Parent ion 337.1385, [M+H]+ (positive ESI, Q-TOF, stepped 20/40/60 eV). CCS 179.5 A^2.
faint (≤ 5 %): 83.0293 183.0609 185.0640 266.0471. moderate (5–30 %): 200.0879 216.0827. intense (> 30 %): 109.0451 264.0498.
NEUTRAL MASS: 336.1308
FORMULA: C17H21FN2O2S
FRAGMENTS: 264.0498 C13H11FNO2S+, 200.0879 C13H11FN+, 109.0451 C7H6F+
RDBE: 8
SMILES: C(Nc1ccc(S(=O)(=O)N(CC)CC)cc1)c1ccccc1F
